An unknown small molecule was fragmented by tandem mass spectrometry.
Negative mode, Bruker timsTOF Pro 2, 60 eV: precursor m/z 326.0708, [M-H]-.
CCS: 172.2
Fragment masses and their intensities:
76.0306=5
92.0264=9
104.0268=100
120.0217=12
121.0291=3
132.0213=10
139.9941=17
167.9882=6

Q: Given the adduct [M-H]-, what is the neutral mass? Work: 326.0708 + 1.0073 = 327.0781 Da.
72 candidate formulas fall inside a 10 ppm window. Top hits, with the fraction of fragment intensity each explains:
C10H14ClN9S -0.2 ppm, 100%
C12H11F2N5O4 +0.5 ppm, 100%
C14H17NO6S +1.3 ppm, 100%
Tie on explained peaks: C14H17NO6S vs C10H14ClN9S. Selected C14H17NO6S at +1.3 ppm, RDBE 7.
How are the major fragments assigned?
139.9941 C6H4O2S-, loss of C8H12NO4
132.0213 C8H4O2-, loss of C6H12NO4S
120.0217 C7H4O2-, loss of C7H12NO4S
104.0268 C7H4O-, loss of C7H12NO5S
92.0264 C6H4O-, loss of C8H12NO5S
Substructures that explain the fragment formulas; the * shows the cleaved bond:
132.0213 *c1ccc2c(c1)C(=O)OC2
Candidate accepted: COCC1CN(S(=O)(=O)c2ccc3c(c2)C(=O)OC3)CCO1, C14H17NO6S.
